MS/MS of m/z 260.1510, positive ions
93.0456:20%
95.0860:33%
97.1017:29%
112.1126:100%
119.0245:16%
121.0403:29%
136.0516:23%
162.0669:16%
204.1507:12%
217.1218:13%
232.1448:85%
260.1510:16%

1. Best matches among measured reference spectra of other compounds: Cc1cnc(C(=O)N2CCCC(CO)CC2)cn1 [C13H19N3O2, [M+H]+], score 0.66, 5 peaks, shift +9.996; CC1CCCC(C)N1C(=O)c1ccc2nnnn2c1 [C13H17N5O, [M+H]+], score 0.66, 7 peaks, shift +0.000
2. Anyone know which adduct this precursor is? [M+H]+
3. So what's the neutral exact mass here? 259.1433
4. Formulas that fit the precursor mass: C13H17N5O (+1.6 ppm), C11H22N3O2P (-4.8 ppm), C8H17F4N5 (+6.6 ppm), C12H21NO5 (+6.8 ppm), C7H19F2N5O3 (-7.2 ppm); 8 CHNOPSFCl formulas within 10 ppm
5. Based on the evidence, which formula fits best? C13H17N5O
6. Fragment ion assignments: 112.1126 C7H14N+; 97.1017 C7H13+; 95.0860 C7H11+
7. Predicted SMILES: CC1CCC(C)(C)N1C(=O)c1ccc2nnnn2c1
8. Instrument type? Bruker timsTOF Pro 2
9. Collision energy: 20 eV
10. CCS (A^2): 162.4
